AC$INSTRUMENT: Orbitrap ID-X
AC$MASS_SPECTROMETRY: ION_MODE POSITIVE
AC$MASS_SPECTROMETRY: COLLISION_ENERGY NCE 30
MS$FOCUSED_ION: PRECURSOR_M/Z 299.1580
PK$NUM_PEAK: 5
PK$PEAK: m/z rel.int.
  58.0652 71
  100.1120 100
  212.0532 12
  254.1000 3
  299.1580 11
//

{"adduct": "[M+H]+", "candidate_formulas": "C18H22N2S (+1.2 ppm), C8H20F2N8S (+2.5 ppm), C16H24FO2P (+3.1 ppm), C8H23N6O4P (-3.7 ppm); 14 CHNOPSFCl formulas within 5 ppm", "formula": "C18H22N2S", "diagnostic_ions": "58.0652 = dimethyliminium", "class": "Benzothiazines / Phenothiazines", "groups": "tertiary amine, aniline nitrogen, benzene ring", "smiles": "CN(C)CC(C)CN1c2ccccc2Sc2ccccc21", "name": "trimeprazine"}
